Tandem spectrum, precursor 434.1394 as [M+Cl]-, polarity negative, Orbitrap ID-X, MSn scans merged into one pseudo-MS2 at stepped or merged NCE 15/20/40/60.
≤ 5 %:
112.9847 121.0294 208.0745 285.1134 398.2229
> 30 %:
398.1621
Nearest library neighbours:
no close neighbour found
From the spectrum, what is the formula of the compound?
C23H21N5O2
Assigned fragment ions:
398.1621 C23H20N5O2-; 208.0745 C12H8N4-
Compound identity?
N-[3-(MORPHOLINE-4-CARBONYL)PHENYL]-2-PHENYLIMIDAZO[1,2-A]PYRAZIN-3-AMINE
Propose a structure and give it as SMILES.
O=C(c1cccc(Nc2c(-c3ccccc3)nc3cnccn23)c1)N1CCOCC1
